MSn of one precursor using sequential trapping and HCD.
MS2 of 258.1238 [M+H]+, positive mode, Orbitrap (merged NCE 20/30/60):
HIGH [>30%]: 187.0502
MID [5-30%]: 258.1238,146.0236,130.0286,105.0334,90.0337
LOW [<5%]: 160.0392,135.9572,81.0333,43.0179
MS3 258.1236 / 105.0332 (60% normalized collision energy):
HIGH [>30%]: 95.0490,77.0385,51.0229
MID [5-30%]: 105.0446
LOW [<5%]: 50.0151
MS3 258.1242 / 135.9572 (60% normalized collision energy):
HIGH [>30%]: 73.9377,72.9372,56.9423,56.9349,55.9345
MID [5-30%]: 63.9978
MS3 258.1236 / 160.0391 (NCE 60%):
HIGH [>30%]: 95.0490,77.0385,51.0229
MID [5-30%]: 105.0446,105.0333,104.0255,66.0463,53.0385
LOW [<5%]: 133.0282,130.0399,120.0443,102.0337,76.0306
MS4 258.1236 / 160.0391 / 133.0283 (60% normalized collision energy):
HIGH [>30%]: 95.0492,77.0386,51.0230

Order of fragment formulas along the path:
C14H16N3O2+, minus C7H11N3O gives C7H5O+
1. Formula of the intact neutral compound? C14H15N3O2
2. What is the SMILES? N1(C(=O)c2ccccc2-c2nnc(C)o2)CCCC1
